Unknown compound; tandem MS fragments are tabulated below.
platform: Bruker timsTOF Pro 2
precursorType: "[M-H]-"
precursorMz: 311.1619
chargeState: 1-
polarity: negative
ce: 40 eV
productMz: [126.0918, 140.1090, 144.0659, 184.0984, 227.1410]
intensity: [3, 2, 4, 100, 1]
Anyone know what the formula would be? C15H24N2O5. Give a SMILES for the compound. C1CCCN(CC(=O)N2CCOC(CC(=O)O)C2)C(=O)CC1.
